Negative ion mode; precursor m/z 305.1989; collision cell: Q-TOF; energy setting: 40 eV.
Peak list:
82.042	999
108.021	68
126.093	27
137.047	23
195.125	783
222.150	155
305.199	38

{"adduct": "[M-H]-", "formula": "C16H26N4O2", "smiles": "CC(C)CC(NC(=O)C1CCCCC1)C(=O)Nc1cc[nH]n1", "name": "2-(cyclohexylformamido)-4-methyl-N-(1H-pyrazol-3-yl)pentanamide"}
